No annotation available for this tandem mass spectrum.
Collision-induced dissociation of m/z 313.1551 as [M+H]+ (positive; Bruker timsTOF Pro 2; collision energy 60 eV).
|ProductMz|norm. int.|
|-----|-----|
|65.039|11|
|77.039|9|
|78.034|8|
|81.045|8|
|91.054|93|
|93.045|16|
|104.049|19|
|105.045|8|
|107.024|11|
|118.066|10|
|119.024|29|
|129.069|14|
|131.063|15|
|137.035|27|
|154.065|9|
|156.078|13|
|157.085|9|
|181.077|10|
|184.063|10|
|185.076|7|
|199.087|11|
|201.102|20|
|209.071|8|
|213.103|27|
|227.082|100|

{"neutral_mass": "312.1474", "formula": "C18H20N2O3", "smiles": "Cc1ccc(Oc2ccc(NC(=O)C3(CO)CCC3)cn2)cc1"}
